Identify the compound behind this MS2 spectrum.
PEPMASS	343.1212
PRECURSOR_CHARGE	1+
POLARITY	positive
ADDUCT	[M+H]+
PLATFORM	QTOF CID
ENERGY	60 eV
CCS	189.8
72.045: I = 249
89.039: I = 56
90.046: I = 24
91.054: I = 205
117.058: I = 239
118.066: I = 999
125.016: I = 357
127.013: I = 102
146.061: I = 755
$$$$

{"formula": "C19H19ClN2O2", "rdbe": "11", "name": "1-[2-(4-chlorophenyl)acetyl]-N,N-dimethyl-2,3-dihydro-1H-indole-5-carboxamide", "smiles": "CN(C)C(=O)c1ccc2c(c1)CCN2C(=O)Cc1ccc(Cl)cc1"}
